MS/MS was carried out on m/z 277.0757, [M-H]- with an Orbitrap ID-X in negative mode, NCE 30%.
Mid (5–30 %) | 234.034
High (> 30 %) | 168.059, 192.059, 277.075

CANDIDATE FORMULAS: C12H14N4O2S (-2.8 ppm), C14H15ClN2O2 (+2.8 ppm), C12H20ClO3P (-3.2 ppm); 18 CHNOPSFCl formulas within 5 ppm
FORMULA: C12H14N4O2S
FRAGMENTS: 234.034 C10H8N3O2S-, 192.059 C9H10N3S-, 168.059 C7H10N3S-
SMILES: Cc1cc(C(=O)Nc2nc3c(s2)CN(C)CC3)on1
